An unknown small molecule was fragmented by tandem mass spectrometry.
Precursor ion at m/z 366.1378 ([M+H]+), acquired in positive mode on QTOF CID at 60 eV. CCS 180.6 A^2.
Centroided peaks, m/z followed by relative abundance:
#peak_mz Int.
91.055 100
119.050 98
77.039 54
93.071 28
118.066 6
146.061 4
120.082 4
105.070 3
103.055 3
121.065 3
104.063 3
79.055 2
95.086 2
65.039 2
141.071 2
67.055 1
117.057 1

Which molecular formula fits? C18H23NO5S. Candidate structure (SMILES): CS(=O)(=O)Cc1ccccc1CNC(=O)C1(C(=O)O)CC2(CCC2)C1.
